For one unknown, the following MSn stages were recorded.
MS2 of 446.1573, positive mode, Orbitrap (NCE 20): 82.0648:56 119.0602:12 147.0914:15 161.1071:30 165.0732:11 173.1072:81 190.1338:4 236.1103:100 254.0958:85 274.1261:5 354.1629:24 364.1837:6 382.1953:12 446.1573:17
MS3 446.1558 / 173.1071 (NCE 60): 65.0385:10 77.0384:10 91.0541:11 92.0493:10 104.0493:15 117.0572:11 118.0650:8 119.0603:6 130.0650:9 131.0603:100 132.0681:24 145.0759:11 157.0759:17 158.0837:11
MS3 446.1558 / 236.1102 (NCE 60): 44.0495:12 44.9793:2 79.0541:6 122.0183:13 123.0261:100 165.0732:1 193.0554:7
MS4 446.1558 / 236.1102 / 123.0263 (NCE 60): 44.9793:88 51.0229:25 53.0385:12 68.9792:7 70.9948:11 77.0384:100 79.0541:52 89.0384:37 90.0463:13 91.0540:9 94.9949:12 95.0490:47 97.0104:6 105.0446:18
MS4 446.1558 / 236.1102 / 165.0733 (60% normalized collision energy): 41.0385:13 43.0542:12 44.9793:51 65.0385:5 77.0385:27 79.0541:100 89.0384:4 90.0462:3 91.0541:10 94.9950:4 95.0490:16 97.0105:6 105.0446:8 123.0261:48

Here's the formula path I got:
C22H28N3O3S2+, minus C11H15NO3S2 gives C11H13N2+
C22H28N3O3S2+, minus C9H10N2O2S gives C13H18NOS+, minus C6H11NO gives C7H7S+
C22H28N3O3S2+, minus C9H10N2O2S gives C13H18NOS+, minus C3H5NO gives C10H13S+
Adduct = [M+H]+
Formula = C22H27N3O3S2
Smiles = CC(C)Sc1ccc(CC(=O)NCCN2c3ccccc3N(C3CC3)S2(=O)=O)cc1
